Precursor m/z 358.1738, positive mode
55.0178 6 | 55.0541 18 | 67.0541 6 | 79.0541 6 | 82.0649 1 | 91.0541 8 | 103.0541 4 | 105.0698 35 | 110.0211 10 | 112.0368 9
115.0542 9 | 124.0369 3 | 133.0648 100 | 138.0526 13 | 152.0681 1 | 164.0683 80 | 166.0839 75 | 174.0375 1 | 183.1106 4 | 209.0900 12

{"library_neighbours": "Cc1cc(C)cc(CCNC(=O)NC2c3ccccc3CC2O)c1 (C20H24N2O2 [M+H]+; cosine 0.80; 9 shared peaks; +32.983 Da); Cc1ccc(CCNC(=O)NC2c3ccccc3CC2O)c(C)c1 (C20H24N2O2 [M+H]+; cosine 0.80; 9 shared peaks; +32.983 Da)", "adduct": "[M+H]+", "neutral_mass": "357.1664", "candidate_formulas": "C17H22F3N3O2 (+0.3 ppm), C12H28FN5O2S2 (-0.9 ppm), C16H33Cl2NOS (+1.5 ppm), C14H23F4N3O3 (-2.9 ppm), C15H27F3NO3P (-4.3 ppm); 29 CHNOPSFCl formulas within 5 ppm", "formula": "C17H22F3N3O2", "fragments": "209.0900 C8H12F3N2O+, 166.0839 C7H11F3N+, 164.0683 C7H9F3N+, 138.0526 C5H7F3N+, 133.0648 C9H9O+, 110.0211 C3H3F3N+, 105.0698 C8H9+, 55.0541 C4H7+", "smiles": "O=C(NCC1CCN(CC(F)(F)F)C1)NC1c2ccccc2CC1O", "instrument": "Orbitrap ID-X", "collision_energy": "60% (normalized)"}
